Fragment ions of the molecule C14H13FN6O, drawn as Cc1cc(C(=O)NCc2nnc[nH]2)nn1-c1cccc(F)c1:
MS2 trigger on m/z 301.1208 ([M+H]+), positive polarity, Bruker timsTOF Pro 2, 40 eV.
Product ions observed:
82.040|0.03 C3H4N3+
134.041|0.03
148.056|0.04
160.043|0.15 C9H5FN2+
202.078|0.10 C11H9FN3+
203.062|1.00 C11H8FN2O+
Ion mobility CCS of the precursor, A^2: 175.3
